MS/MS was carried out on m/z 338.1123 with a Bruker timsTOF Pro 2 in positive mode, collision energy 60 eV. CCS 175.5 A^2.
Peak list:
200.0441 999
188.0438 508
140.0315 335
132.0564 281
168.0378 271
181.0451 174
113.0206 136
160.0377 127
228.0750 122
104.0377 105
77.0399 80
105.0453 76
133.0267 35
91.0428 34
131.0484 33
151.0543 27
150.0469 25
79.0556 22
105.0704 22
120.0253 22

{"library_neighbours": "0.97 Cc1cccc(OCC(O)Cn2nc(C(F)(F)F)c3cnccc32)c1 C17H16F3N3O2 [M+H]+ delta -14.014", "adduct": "[M+H]+", "formula": "C16H14F3N3O2", "fragments": "228.0750 C10H9F3N3+; 200.0441 C8H5F3N3+; 188.0438 C7H5F3N3+", "rdbe": "10", "smiles": "OC(COc1ccccc1)Cn1nc(C(F)(F)F)c2cnccc21"}
